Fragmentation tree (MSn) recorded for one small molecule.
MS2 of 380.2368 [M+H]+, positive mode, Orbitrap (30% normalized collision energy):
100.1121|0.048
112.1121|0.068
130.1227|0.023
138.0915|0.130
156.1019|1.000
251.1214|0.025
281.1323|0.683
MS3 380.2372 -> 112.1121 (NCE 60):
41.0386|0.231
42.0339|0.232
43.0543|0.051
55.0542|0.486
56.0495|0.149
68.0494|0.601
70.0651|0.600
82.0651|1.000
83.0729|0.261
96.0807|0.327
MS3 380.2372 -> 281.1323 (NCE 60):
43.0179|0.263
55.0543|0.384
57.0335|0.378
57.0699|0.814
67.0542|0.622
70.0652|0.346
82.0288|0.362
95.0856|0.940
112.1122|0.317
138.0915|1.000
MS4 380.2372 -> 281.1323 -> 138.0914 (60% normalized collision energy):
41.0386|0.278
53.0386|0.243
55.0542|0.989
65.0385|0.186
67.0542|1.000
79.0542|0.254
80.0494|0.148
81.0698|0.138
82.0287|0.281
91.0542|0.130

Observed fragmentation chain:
C20H34N3O2S+ -(C13H20N2O2S)-> C7H14N+
C20H34N3O2S+ -(C6H13N)-> C14H21N2O2S+ -(C6H9NOS)-> C8H12NO+
FORMULA: C20H33N3O2S
SMILES: C1CN(C(CNC(=O)N2CCC(O)C(C)(C)C2)c2cccs2)CCC1C
